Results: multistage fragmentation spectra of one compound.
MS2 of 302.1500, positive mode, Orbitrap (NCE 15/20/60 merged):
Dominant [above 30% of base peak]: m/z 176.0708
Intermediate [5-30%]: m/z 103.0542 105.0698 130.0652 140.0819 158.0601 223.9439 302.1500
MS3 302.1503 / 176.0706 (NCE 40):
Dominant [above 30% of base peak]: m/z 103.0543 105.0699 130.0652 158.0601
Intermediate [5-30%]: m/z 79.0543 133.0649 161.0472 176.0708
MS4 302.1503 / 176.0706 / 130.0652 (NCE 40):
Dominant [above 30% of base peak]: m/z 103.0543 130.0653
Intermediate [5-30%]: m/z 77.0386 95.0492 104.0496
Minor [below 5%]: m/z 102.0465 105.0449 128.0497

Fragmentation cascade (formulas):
C16H20N3O3+, minus C6H10N2O gives C10H10NO2+, minus CH2O2 gives C9H8N+
1. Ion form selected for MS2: [M+H]+
2. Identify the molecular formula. C16H19N3O3
3. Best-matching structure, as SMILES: c12ccc(O)cc1CN(C(=O)Nc1c(C)noc1CC)CC2
